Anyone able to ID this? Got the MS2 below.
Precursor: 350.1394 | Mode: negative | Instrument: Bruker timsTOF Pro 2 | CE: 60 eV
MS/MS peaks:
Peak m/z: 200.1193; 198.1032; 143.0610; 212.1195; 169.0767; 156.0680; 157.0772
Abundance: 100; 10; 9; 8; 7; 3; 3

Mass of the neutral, [M+Cl]- basis: 350.1394 - 34.9694 = 315.1700 Da
Mass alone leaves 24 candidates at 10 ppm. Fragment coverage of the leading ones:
C16H21N5O2 +1.5 ppm, 100%
C16H29NOS2 +3.0 ppm, 86%
C15H25NO6 +5.7 ppm, 89%
C11H19F2N9 -10.0 ppm, 92%
Of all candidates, C16H21N5O2 explains the product ions best (+1.5 ppm, RDBE 9).
Annotated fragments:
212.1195 C13H14N3-, loss of C3H7ClN2O2
200.1193 C12H14N3-, loss of C4H7ClN2O2
198.1032 C12H12N3-, loss of C4H9ClN2O2
169.0767 C11H9N2-, loss of C5H12ClN3O2
143.0610 C9H7N2-, loss of C7H14ClN3O2
Pretty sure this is NC(=O)NC(=O)CCN1CCC(c2nc3ccccc3[nH]2)CC1 - formula checks out as C16H21N5O2.
